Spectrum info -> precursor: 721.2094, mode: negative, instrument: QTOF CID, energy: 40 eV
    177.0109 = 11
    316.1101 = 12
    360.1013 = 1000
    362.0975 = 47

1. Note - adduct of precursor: [2M-H]-
2. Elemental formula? C19H20ClNO4
3. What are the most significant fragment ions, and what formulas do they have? 360.1013 C19H19ClNO4-
4. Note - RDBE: 10
5. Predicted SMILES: O=C(O)CCC1CCCN(C(=O)c2ccc(-c3ccccc3Cl)o2)C1
